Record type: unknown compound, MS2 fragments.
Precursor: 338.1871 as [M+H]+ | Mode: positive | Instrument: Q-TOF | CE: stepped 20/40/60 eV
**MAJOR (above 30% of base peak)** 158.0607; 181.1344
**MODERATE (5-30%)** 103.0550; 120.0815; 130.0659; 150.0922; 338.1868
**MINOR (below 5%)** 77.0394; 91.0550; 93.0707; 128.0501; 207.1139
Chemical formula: C20H23N3O2. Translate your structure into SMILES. COc1c(C)cnc(CN(C)C(=O)c2c(C)[nH]c3ccccc23)c1C.
